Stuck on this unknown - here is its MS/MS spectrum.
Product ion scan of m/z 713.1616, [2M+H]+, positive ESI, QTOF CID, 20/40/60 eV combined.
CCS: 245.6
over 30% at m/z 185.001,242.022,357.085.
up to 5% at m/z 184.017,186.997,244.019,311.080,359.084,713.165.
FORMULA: C15H17ClN2O6
SMILES: COc1cc(C(=O)N2CCCC2C(=O)O)cc(Cl)c1OCC(N)=O
